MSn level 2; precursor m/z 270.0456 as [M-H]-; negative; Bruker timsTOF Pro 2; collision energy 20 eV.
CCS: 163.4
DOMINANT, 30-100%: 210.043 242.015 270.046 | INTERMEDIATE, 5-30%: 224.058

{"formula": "C12H9N5OS", "fragments": "242.015 C10H4N5OS-, 224.058 C11H6N5O-, 210.043 C10H4N5O-", "groups": "amide; nitrile; thioether; pyridine; imidazole", "smiles": "N#Cc1c(NC(=O)c2ccncc2)nc2n1CCS2"}
